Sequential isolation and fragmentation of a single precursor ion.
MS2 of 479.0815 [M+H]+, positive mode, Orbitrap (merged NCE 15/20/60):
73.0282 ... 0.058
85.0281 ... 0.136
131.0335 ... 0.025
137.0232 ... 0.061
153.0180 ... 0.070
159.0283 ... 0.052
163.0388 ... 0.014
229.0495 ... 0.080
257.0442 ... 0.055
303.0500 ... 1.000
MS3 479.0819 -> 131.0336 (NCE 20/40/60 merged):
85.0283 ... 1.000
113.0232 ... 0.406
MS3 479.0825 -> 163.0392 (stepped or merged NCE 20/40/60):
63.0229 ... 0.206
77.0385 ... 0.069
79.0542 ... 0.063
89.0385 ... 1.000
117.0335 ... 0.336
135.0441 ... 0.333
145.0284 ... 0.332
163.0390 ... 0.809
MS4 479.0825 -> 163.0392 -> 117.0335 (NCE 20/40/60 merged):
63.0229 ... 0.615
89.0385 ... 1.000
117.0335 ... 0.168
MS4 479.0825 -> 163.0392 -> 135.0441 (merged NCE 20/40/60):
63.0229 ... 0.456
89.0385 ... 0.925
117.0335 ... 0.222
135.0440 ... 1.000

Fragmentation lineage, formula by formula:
C21H19O13+ -(C16H12O9)-> C5H7O4+
C21H19O13+ -(C12H12O10)-> C9H7O3+ -(CH2O2)-> C8H5O+
C21H19O13+ -(C12H12O10)-> C9H7O3+ -(CO)-> C8H7O2+
What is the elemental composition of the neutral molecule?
C21H18O13
What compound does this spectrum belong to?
quercetin 3-O-glucuronide
SMILES:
O=C(O)C1OC(Oc2c(-c3ccc(O)c(O)c3)oc3cc(O)cc(O)c3c2=O)C(O)C(O)C1O
